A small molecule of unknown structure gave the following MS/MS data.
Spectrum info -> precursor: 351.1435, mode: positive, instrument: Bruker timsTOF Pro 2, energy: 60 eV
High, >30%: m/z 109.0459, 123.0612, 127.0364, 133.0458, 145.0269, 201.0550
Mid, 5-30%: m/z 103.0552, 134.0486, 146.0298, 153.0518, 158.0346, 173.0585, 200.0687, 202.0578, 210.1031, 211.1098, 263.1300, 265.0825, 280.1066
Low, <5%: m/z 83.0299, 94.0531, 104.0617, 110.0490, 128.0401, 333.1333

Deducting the [M+H]+ adduct from the precursor gives 351.1435 - 1.0073 = 350.1362 Da.
formula_candidates=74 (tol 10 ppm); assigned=C17H17F3N4O; error=+2.2 ppm; rdbe=10
With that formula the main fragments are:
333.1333 C17H16F3N4+, loss of water (H2O)
280.1066 C14H13F3N3+, loss of C3H5NO
210.1031 C13H12N3+, loss of C4H6F3NO
200.0687 C10H9F3N+, loss of C7H9N3O
173.0585 C9H8F3+, loss of C8H10N4O
158.0346 C8H4N3O+, loss of C9H14F3N
94.0531 C5H6N2+, loss of C12H12F3N2O
The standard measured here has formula C17H17F3N4O and structure Cc1cc(NC(=O)c2ccc(C(C)C(F)(F)F)cc2)nn1CCC#N.
